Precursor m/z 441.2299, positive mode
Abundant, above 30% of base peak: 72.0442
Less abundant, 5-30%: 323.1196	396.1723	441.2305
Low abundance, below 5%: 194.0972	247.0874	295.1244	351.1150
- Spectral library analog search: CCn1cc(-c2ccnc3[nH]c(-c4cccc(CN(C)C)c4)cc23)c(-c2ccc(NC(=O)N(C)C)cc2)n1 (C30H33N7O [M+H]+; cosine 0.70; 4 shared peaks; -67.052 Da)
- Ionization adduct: [M+H]+
- exact_mass_neutral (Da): 440.2212
- Neutral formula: C27H28N4O2
- What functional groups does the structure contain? amide; tertiary amine; benzene ring; indole
- Elucidated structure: CN(C)Cc1cccc(N=C(c2ccccc2)c2c(O)[nH]c3cc(C(=O)N(C)C)ccc23)c1
- MS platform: Orbitrap ID-X, MSn scans merged into one pseudo-MS2
- Which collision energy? stepped or merged NCE 20/30/40/60
